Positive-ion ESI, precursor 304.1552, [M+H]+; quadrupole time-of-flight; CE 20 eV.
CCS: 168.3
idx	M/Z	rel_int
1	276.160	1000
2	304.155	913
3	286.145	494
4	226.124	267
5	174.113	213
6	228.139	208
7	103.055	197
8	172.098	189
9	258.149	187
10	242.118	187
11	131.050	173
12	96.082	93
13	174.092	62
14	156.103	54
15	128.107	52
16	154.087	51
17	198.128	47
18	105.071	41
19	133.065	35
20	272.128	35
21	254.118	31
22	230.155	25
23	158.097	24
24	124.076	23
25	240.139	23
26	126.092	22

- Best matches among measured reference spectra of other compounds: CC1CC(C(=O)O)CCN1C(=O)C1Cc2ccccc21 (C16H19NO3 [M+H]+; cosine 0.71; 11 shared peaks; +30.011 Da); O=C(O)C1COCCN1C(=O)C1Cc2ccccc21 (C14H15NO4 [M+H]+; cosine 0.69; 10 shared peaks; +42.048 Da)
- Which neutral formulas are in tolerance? C8H23FN5O4P (+2.5 ppm), C17H21NO4 (+2.9 ppm), C12H22ClN5O2 (+5.7 ppm), C18H22FNS (+7.3 ppm), C17H22ClN3 (-7.6 ppm); 23 CHNOPSFCl formulas within 10 ppm
- Formula: C17H21NO4
- Which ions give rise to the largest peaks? 286.145 C17H20NO3+; 276.160 C16H22NO3+; 258.149 C16H20NO2+; 228.139 C15H18NO+; 226.124 C15H16NO+; 174.113 C8H16NO3+; 172.098 C8H14NO3+; 103.055 C8H7+
- From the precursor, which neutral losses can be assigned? H2O (water) to 286.145; CO (carbon monoxide) to 276.160; CH2O2 (formic acid (or H2O + CO)) to 258.149
- Predicted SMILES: COCC1(C(=O)O)CCCN(C(=O)C2Cc3ccccc32)C1
